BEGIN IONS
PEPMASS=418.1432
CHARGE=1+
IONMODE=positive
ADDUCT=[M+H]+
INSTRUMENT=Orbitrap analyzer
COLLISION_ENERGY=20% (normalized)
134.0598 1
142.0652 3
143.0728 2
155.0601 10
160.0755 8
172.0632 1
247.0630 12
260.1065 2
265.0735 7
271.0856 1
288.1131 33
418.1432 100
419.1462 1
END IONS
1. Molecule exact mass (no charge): 417.1356
2. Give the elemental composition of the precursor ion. C23H21ClN5O+
3. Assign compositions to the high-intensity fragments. 288.1131 C18H14N3O+; 247.0630 C13H12ClN2O+; 155.0601 C10H7N2+
4. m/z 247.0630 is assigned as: C13H12ClN2O+
5. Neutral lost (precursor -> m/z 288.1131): C5H7ClN2
6. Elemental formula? C23H20ClN5O
7. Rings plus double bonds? 16
8. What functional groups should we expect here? amide, benzene ring, pyridine, pyrazole, aryl chloride
9. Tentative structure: c1ccc(Cn2nc(C)c(Cl)c2C)cc1C(=O)NN=Cc1cccc2cccnc12
10. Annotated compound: 3-[(4-chloro-3,5-dimethyl-1H-pyrazol-1-yl)methyl]-N'-(8-quinolinylmethylene)benzohydrazide
